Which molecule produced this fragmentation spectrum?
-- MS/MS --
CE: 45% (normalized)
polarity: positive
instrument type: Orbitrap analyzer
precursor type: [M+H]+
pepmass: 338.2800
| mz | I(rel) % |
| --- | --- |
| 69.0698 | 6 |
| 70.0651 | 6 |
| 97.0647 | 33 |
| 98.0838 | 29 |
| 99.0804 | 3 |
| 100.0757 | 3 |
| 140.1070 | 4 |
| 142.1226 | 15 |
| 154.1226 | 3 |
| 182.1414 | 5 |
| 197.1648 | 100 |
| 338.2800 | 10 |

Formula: C19H35N3O2
Report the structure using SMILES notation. CC1CCCC(NC(=O)CN2CCN(CCC3CCOC3)CC2)C1
